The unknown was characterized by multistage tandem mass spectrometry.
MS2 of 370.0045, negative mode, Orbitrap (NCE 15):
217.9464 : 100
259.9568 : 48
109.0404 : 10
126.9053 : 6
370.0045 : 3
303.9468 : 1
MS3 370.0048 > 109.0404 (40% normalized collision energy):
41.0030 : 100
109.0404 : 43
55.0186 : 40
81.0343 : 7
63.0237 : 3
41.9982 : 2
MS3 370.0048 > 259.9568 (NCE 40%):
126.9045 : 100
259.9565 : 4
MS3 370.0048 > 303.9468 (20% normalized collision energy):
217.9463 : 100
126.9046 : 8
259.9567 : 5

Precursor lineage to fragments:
C13H13IN3O2- -(C8H8INO)-> C5H5N2O-
C13H13IN3O2- -(C5H6N2O)-> C8H7INO-
ADDUCT: [M-H]-
FORMULA: C13H14IN3O2
SMILES: C1(CC(=O)Nc2ccc(I)cc2)CC(C)=NNC1=O
